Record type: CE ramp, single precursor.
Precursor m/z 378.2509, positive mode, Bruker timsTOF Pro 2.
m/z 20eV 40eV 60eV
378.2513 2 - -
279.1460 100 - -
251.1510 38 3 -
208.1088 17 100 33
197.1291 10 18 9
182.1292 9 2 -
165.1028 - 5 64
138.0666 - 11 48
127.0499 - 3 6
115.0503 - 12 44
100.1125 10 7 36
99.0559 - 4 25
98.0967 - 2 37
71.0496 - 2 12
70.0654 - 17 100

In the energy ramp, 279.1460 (C13H19N4O3+) starts as the base peak and 70.0654 (C4H8N+) ends as it.
Question: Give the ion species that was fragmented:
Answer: [M+H]+
Question: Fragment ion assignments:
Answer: 279.1460 C13H19N4O3+, 251.1510 C12H19N4O2+, 208.1088 C10H14N3O2+, 197.1291 C10H17N2O2+, 165.1028 C9H13N2O+, 138.0666 C6H8N3O+, 115.0503 C4H7N2O2+, 100.1125 C6H14N+
Question: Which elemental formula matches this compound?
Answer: C19H31N5O3
Question: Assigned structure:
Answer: CC(NC(=O)N1CCCC1c1noc(C(C)C)n1)C(=O)N1CCCCC1C
